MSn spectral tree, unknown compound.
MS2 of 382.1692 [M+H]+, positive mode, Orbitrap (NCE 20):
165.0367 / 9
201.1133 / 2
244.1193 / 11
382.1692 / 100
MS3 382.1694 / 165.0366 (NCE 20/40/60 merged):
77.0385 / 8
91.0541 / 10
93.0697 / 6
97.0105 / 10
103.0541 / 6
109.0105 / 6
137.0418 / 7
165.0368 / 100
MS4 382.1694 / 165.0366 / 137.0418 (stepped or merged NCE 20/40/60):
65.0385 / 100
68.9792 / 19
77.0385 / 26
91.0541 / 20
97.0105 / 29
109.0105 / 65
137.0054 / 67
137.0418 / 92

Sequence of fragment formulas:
C20H24N5OS+, minus C11H15N5 gives C9H9OS+, minus CO gives C8H9S+
{"formula": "C20H23N5OS", "smiles": "O=C(NC1CCN(c2nnc3ccccn23)CC1)c1cc2c(s1)CCCC2", "name": "N-(1-{[1,2,4]TRIAZOLO[4,3-A]PYRIDIN-3-YL}PIPERIDIN-4-YL)-4,5,6,7-TETRAHYDRO-1-BENZOTHIOPHENE-2-CARBOXAMIDE"}
